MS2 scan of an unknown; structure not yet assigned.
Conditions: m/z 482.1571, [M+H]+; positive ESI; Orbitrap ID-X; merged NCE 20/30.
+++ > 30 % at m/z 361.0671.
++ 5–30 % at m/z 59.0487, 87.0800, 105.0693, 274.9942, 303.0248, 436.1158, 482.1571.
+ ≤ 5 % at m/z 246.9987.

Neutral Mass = 481.1494
Precursor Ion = C25H28N3O3S2+
Fragments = 361.0671 C17H17N2O3S2+, 105.0693 C8H9+, 87.0800 C5H11O+
Formula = C25H27N3O3S2
Rdbe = 14
Smiles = CCOCCCn1c(SCC(=O)NCc2ccc(C)cc2)nc2c(sc3ccccc32)c1=O
